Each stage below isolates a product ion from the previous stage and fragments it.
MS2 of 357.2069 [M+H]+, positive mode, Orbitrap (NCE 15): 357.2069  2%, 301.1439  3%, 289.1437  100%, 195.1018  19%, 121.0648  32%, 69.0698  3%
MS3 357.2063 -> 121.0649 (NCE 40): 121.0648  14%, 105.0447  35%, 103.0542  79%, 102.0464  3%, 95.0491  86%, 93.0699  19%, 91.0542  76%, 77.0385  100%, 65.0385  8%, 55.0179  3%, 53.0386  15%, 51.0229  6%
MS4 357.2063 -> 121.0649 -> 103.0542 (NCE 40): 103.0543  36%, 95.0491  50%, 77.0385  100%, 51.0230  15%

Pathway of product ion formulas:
C22H29O4+ -(C14H20O3)-> C8H9O+ -(H2O)-> C8H7+
formula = C22H28O4
smiles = COc1cc(CCc2ccc(OCC=C(C)C)cc2)cc(OC)c1OC
